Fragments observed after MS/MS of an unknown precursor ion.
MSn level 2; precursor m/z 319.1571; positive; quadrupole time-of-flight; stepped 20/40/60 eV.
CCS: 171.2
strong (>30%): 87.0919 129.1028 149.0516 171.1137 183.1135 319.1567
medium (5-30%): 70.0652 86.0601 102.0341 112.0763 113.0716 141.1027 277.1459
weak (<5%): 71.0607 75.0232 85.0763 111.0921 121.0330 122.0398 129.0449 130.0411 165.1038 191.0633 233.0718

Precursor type [M+H]+; M(neutral) = 319.1571 - 1.0073 = 318.1498 Da.
formula_candidates=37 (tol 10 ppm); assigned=C16H19FN4O2; error=+1.9 ppm; rdbe=9
Assigned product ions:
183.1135 C9H15N2O2+, loss of C7H5FN2
171.1137 C8H15N2O2+, loss of C8H5FN2
149.0516 C8H6FN2+, loss of C8H14N2O2
129.1028 C6H13N2O+, loss of C10H7FN2O
87.0919 C4H11N2+, loss of C12H9FN2O2
Fragments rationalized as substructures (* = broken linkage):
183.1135 *CCC(=O)N1CCN(C(C)=O)CC1
171.1137 *CC(=O)N1CCN(C(C)=O)CC1
149.0516 *CNc1ccc(C#N)cc1F
129.1028 *N1CCN(C(C)=O)CC1
Hence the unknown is CC(=O)N1CCN(C(=O)CCNc2ccc(C#N)cc2F)CC1, corresponding to C16H19FN4O2.
